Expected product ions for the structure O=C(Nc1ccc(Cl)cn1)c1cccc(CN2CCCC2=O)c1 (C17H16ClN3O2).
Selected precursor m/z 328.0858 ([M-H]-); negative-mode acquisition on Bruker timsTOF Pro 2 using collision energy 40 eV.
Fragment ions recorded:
strong (>30%): 152.986 [C6H2ClN2O-] 328.087 [C17H15ClN3O2-] 84.046 [C4H6NO-]
medium (5-30%): 117.009 [C6HN2O-] 174.093 [C11H12NO-] 244.041 127.991 243.033 [C13H8ClN2O-] 242.093
weak (<5%): 89.998 215.036 [C12H8ClN2-] 310.075 [C17H13ClN3O-]
